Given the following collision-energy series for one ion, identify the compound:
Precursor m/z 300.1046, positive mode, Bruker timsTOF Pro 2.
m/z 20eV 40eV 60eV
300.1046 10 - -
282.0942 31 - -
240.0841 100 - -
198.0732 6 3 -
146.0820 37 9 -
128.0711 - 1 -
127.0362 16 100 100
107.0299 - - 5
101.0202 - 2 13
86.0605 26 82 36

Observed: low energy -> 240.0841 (C12H12F2NO2+) base peak; high energy -> 127.0362 (C7H5F2+) base peak.
Which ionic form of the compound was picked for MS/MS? [M+H]+. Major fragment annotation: 282.0942 C14H14F2NO3+; 240.0841 C12H12F2NO2+; 146.0820 C6H12NO3+; 127.0362 C7H5F2+; 86.0605 C4H8NO+. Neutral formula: C14H15F2NO4. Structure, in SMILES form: O=C(O)CC1COCCN1C(=O)Cc1cccc(F)c1F.
